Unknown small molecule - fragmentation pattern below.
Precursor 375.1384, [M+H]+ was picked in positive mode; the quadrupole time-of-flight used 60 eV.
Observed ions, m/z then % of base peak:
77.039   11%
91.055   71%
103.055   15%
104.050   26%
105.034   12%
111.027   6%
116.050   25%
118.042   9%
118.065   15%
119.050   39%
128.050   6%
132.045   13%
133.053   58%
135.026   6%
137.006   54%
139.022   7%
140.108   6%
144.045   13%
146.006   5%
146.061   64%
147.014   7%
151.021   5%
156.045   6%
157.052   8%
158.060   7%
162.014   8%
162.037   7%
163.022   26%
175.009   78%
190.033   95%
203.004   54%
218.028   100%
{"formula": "C19H22N2O4S", "smiles": "COc1ccccc1-c1nc(C(=O)N2CCCCC2CCC(=O)O)cs1", "name": "3-{1-[2-(2-methoxyphenyl)-1,3-thiazole-4-carbonyl]piperidin-2-yl}propanoic acid"}
